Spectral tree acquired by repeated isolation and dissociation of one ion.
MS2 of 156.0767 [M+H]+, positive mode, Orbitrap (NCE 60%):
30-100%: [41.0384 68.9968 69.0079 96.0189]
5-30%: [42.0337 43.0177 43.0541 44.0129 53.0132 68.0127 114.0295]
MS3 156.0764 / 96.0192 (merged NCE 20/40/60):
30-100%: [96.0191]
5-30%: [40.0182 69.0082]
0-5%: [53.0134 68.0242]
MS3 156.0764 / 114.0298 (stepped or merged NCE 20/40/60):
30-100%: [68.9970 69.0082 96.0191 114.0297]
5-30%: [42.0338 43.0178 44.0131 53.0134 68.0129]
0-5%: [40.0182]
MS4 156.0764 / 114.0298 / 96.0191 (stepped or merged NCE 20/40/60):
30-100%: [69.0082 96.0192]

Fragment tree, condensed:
C6H10N3O2+, minus C3H8O gives C3H2N3O+
C6H10N3O2+, minus C3H6 gives C3H4N3O2+, minus H2O gives C3H2N3O+
Determine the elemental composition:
C6H9N3O2
Give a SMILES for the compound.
CC(C)n1cc(C(=O)O)nn1
